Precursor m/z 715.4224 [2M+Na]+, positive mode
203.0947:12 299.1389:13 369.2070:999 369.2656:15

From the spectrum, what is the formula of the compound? C19H27FN4O
Which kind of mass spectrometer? Bruker timsTOF Pro 2
Energy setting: stepped 20/40/60 eV
CCS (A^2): 277.6
